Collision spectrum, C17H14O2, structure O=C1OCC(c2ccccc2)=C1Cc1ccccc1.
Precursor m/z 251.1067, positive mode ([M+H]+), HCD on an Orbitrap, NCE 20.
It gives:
Strong, >30%: [173.0601 [C11H9O2+],205.1017 [C16H13+]]
Medium, 5-30%: [91.0540 [C7H7+],117.0697 [C9H9+],129.0703 [C10H9+],143.0488 [C10H7O+],215.0862 [C17H11+],233.0967 [C17H13O+],251.1073 [C17H15O2+]]
Weak, <5%: [145.0641]
